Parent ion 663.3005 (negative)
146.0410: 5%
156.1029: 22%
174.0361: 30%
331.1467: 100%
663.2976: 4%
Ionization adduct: [2M-H]-. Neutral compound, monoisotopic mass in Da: 332.1536. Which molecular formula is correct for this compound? C18H21FN2O3. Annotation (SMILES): C(=O)(Cc1c[nH]c2cc(F)ccc12)N1CCCCC1CCC(=O)O. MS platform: Bruker timsTOF Pro 2. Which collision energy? stepped 20/40/60 eV. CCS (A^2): 244.9.
